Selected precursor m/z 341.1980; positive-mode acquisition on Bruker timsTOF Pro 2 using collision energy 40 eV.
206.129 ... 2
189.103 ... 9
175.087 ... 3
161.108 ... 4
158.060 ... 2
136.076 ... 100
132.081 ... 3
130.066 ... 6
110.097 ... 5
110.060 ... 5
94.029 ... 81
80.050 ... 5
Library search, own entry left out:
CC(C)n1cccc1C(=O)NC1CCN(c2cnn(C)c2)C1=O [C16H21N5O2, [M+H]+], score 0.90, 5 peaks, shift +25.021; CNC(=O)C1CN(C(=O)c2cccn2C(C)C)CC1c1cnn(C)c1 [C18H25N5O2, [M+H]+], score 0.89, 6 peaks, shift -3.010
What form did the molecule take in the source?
[M+H]+
Formula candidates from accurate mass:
C19H24N4O2 (+2.3 ppm), C9H25FN10OS (-3.0 ppm), C18H29ClN2O2 (-3.0 ppm), C15H32O6S (-3.6 ppm), C18H28O6 (+6.3 ppm); 37 CHNOPSFCl formulas within 10 ppm
Neutral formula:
C19H24N4O2
Elemental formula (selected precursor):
C19H25N4O2+
Annotated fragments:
189.103 C11H13N2O+, 161.108 C10H13N2+, 136.076 C8H10NO+, 130.066 C9H8N+, 110.097 C7H12N+, 110.060 C6H8NO+, 94.029 C5H4NO+, 80.050 C5H6N+
What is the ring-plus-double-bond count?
10
Output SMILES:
CC(C)n1cccc1C(=O)NCC1CC(=O)N(C)C1c1ccncc1
